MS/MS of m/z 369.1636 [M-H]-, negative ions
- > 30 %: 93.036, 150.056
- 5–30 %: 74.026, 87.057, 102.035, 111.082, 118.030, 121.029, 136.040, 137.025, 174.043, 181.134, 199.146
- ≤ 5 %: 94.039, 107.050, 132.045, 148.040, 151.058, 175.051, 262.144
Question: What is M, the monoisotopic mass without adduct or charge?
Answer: 370.1704
Question: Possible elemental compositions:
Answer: C18H24F2N2O4 (+1.3 ppm), C16H26F4N2OS (+1.8 ppm), C17H22N8S (+5.6 ppm); 75 CHNOPSFCl formulas within 10 ppm
Question: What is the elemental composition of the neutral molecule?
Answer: C18H24F2N2O4
Question: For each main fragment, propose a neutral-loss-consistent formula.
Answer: 150.056 C8H8NO2-; 136.040 C7H6NO2-; 121.029 C7H5O2-; 118.030 C7H4NO-; 102.035 C7H4N-
Question: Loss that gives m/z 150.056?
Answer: C10H15F2NO2
Question: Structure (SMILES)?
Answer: O=C(CNC(=O)c1ccccc1OC(F)F)NCC1(O)CCCCCC1
Question: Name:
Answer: 2-{[2-(difluoromethoxy)phenyl]formamido}-N-[(1-hydroxycycloheptyl)methyl]acetamide
Question: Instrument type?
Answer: Bruker timsTOF Pro 2
Question: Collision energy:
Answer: 60 eV
Question: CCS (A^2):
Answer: 185.3
